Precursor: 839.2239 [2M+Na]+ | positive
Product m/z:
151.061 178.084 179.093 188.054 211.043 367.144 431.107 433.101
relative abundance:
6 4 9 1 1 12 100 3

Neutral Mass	408.1177
Formula	C19H24N2O4S2
Fragments	178.084 C8H13NNaO2+
Smiles	CC(C(=O)NCC1CCCO1)S(=O)(=O)Cc1csc(Cc2ccccc2)n1
Instrument	Bruker timsTOF Pro 2
Collision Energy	60 eV
Ccs	281.8
